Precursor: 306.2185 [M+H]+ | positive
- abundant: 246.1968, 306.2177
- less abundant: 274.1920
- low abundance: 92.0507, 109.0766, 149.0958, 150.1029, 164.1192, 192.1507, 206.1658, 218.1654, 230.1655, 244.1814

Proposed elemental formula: C17H27N3O2
Identify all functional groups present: ester; methoxy
SMILES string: COC(=O)C1CCc2nnc(CCC3CCCCC3)n2CC1
Which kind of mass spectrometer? Bruker timsTOF Pro 2
Energy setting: 40 eV
Collision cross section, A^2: 180.3
